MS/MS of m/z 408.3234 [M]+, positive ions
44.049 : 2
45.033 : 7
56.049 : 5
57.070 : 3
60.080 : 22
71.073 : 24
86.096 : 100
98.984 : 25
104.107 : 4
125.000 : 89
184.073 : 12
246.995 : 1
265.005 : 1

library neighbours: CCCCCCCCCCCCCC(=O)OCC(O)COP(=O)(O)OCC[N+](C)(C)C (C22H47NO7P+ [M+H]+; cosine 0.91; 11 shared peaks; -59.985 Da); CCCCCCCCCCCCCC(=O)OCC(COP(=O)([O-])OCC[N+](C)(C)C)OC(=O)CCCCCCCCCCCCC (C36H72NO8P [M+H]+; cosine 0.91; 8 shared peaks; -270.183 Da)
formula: C21H47NO4P+
np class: Fatty acids > Glycerophospholipids
groups: quaternary ammonium; phosphate; long alkyl chain
name: Miltefosine
smiles: CCCCCCCCCCCCCCCCOP(=O)(O)OCC[N+](C)(C)C
reported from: Xenorhabdus nematophila, Carica papaya
instrument: Orbitrap ID-X
collision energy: NCE 60%
